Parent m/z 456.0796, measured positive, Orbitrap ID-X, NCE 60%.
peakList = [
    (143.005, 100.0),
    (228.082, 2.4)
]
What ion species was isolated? [M+H]+. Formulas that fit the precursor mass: C20H17N5O4S2 (+0.3 ppm), C19H19ClFN3O5S (+1.2 ppm), C20H15ClFN7OS (-1.8 ppm), C14H20Cl2F5N5S (-2.9 ppm); 174 CHNOPSFCl formulas within 5 ppm. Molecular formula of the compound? C19H19ClFN3O5S. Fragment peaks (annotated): 143.005 C7H5ClF+. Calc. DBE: 11. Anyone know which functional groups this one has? methoxy, sulfonamide, benzene ring, aryl fluoride, aryl chloride. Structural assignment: COc1ccc(OC)c(-c2noc(CN(Cc3c(F)cccc3Cl)S(C)(=O)=O)n2)c1.
